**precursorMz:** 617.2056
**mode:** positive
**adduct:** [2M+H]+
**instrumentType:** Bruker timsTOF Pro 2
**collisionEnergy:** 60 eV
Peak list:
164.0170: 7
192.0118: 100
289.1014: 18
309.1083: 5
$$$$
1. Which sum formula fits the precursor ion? C30H35F2N4O4S2+
2. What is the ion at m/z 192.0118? C9H6NO2S+
3. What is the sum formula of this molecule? C15H17FN2O2S
4. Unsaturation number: 8
5. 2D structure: Cc1nc(-c2cc(C(=O)N3CCCC(C)(F)C3)co2)cs1
